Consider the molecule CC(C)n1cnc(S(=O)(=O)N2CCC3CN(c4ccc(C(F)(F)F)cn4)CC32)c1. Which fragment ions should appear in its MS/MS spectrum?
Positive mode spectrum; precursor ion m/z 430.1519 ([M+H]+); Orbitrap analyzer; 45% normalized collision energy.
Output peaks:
high (30-100%):
82.0649, 95.0727, 256.1057, 368.0980, 410.1449, 191.0482, 94.0649, 430.1509
